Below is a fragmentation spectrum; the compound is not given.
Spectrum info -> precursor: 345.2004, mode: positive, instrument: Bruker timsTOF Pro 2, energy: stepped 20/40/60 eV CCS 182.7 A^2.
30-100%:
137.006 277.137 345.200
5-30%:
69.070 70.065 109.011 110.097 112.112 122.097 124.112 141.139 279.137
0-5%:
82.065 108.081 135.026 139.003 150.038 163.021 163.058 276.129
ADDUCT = [M+H]+
NEUTRAL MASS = 344.1922
PRECURSOR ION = C20H29N2OS+
FRAGMENTS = 277.137 C15H21N2OS+, 141.139 C8H17N2+, 137.006 C7H5OS+, 110.097 C7H12N+, 109.011 C6H5S+
NEUTRAL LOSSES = C5H8 (isoprene (C5H8)) to 277.137
DIAGNOSTIC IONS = 70.065 = pyrrolinium (proline/pyrrolidine immonium), 69.070 = prenyl cation
FORMULA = C20H28N2OS
RDBE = 8
GROUPS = amide, tertiary amine, thioether, benzene ring, pyrrolidine, prenyl
SMILES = CC(C)=CCSc1ccccc1C(=O)NCC1CCN(C2CC2)C1
